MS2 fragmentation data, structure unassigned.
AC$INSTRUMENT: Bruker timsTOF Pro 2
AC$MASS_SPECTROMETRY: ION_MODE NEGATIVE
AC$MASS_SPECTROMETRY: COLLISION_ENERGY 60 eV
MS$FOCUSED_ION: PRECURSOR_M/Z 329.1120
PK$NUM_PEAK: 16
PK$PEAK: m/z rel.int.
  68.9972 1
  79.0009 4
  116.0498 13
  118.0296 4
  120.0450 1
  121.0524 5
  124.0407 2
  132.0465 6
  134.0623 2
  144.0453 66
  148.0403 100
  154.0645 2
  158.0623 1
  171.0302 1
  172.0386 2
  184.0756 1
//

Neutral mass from [M-H]-: 329.1120 + 1.0073 = 330.1193 Da.
Taking C15H17F3N2O3 from the 66 candidates at 10 ppm (+0.5 ppm error, RDBE 7).
Sub-formulas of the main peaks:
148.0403 C8H6NO2-, loss of C7H10F3NO
144.0453 C9H6NO-, loss of C6H10F3NO2
121.0524 C7H7NO-, loss of C8H9F3NO2
118.0296 C7H4NO-, loss of C8H12F3NO2
116.0498 C8H6N-, loss of C7H10F3NO3
79.0009 C2HF2O-, loss of C13H15FN2O2
Answer: C15H17F3N2O3, Cc1ccc(NC(=O)C2CC(=O)N(C)C2)c(OCC(F)(F)F)c1
